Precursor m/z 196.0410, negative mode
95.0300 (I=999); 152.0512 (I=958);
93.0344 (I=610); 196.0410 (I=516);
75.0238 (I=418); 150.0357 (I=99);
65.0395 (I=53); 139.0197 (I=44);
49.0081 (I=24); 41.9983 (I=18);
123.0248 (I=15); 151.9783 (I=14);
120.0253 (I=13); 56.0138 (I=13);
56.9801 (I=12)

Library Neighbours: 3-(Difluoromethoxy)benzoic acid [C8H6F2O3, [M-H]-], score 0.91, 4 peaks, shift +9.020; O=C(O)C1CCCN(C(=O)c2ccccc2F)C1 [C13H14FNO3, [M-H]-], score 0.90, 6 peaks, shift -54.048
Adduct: [M-H]-
Formula: C9H8FNO3
Neutral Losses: CO2 (carbon dioxide) to 152.0512; CH2O2 (formic acid (or H2O + CO)) to 150.0357
Rdbe: 6
Groups: carboxylic acid; amide; benzene ring; aryl fluoride
Smiles: O=C(O)CNC(=O)c1ccc(F)cc1
Name: p-Fluorohippuric acid
Instrument: Orbitrap ID-X, MSn scans merged into one pseudo-MS2
Collision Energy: merged NCE 20/30/40/60
